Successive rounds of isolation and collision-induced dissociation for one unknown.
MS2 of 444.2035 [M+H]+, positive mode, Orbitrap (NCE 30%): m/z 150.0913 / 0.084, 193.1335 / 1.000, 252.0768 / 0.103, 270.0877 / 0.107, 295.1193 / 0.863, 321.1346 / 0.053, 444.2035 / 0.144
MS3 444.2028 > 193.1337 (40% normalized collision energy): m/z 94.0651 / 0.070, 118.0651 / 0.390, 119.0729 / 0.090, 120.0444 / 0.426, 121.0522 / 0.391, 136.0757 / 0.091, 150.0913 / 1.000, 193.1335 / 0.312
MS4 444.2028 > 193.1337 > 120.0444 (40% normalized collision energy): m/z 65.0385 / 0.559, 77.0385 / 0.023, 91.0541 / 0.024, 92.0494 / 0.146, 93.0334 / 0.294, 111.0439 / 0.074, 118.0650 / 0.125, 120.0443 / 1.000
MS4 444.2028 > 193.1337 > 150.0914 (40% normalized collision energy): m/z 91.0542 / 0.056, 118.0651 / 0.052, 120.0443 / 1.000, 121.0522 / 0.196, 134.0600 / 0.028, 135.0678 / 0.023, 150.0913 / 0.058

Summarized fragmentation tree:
C25H26N5O3+ -(C14H9N3O2)-> C11H17N2O+ -(C4H11N)-> C7H6NO+
C25H26N5O3+ -(C14H9N3O2)-> C11H17N2O+ -(C2H5N)-> C9H12NO+
{"formula": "C25H25N5O3", "smiles": "COc1ccccc1N1CCN(C(=O)c2c[nH]c3c(c(C)nn3-c3ccccc3)c2=O)CC1"}
